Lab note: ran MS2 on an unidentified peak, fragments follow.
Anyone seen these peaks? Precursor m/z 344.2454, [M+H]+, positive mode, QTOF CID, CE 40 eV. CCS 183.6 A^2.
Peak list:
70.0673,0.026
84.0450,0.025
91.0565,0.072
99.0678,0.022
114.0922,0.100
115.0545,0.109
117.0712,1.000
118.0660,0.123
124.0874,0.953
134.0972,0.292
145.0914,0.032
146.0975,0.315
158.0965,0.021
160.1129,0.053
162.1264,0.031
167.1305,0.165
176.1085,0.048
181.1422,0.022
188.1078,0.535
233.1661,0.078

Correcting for [M+H]+, the parent compound comes out at 344.2454 - 1.0073 = 343.2381 Da.
How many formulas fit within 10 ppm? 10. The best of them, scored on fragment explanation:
C16H30FN5O2 -0.7 ppm, 67%
C17H34N3O2P -2.2 ppm, 42%
C19H29N5O +2.7 ppm, 95%
C16H33N5OS -7.2 ppm, 40%
The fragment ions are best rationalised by C19H29N5O (delta +2.7 ppm, RDBE 8).
The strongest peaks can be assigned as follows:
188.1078 C12H14NO+, loss of C7H16N4
146.0975 C10H12N+, loss of C9H18N4O
134.0972 C9H12N+, loss of C10H18N4O
124.0874 C6H10N3+, loss of C13H20N2O
117.0712 C9H9+, loss of C10H21N5O
Substructure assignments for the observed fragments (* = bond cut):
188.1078 *CC1OCCN(C)C1c1ccccc1
146.0975 *CCN(C)C(*)c1ccccc1
134.0972 *CN(C)C(*)c1ccccc1
124.0874 *Cc1nnc(C)n1CC
Match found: C19H29N5O / CCn1c(C)nnc1CN(C)CC1OCCN(C)C1c1ccccc1
